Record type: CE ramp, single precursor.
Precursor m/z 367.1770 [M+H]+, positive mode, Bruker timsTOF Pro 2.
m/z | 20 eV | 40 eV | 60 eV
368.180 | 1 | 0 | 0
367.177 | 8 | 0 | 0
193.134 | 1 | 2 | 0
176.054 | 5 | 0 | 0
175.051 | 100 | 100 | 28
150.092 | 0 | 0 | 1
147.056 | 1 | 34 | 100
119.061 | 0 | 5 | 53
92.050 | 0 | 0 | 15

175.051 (C9H7N2O2+) is most intense at low collision energy but is overtaken by 147.056 (C8H7N2O+) at high collision energy.
{"formula": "C20H22N4O3", "smiles": "COc1cccc(N2CCN(C(=O)c3ccc4[nH]c(=O)n(C)c4c3)CC2)c1", "name": "6-[4-(3-methoxyphenyl)piperazine-1-carbonyl]-1-methyl-2,3-dihydro-1H-1,3-benzodiazol-2-one"}
